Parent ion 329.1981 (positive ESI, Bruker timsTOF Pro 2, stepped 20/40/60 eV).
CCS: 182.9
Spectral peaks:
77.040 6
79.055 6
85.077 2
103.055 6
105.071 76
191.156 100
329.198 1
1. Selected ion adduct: [M+H]+
2. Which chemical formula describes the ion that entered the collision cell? C18H25N4O2+
3. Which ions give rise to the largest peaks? 191.156 C12H19N2+; 105.071 C8H9+; 103.055 C8H7+; 79.055 C6H7+; 77.040 C6H5+
4. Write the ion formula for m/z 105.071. C8H9+
5. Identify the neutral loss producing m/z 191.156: C6H6N2O2
6. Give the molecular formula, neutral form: C18H24N4O2
7. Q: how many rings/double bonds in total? 9
8. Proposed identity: N-(3,5-dimethyl-1,2-oxazol-4-yl)-4-[(3-methylphenyl)methyl]piperazine-1-carboxamide
9. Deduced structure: Cc1cccc(CN2CCN(C(=O)Nc3c(C)noc3C)CC2)c1
